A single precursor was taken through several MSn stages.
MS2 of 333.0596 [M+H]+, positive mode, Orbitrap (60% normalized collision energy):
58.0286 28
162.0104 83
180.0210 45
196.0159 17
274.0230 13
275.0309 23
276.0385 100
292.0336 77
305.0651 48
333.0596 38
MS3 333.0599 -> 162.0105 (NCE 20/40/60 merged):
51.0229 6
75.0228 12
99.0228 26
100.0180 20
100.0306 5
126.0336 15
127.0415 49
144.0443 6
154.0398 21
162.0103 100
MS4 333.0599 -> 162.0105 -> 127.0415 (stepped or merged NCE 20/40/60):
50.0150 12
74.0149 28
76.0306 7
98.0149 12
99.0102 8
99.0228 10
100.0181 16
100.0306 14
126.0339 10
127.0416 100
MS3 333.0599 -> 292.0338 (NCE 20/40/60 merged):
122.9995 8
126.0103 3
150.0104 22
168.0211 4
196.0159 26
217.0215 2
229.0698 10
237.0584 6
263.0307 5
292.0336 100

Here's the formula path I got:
C17H12ClF2N2O+ -(C8H7F2NO)-> C9H5ClN+ -(Cl)-> C9H5N+
C17H12ClF2N2O+ -(C2H3N)-> C15H9ClF2NO+
Formula	C17H11ClF2N2O
Smiles	CNC(=O)c1cc(-c2c(F)cccc2F)nc2ccc(Cl)cc12
